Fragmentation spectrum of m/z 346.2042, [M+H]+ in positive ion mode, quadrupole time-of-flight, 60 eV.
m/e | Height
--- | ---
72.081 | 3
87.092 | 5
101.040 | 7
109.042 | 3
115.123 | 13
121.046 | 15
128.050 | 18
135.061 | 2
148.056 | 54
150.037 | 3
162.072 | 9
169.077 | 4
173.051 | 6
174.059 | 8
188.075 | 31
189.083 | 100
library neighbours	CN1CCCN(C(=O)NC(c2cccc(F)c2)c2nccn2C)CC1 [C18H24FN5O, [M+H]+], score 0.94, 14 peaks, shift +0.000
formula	C18H24FN5O
fragments	189.083 C11H10FN2+, 188.075 C11H9FN2+, 174.059 C10H7FN2+, 173.051 C10H6FN2+, 115.123 C6H15N2+
groups	tertiary amine; urea; benzene ring; imidazole; aryl fluoride
smiles	CN1CCCN(C(=O)NC(c2ccc(F)cc2)c2nccn2C)CC1
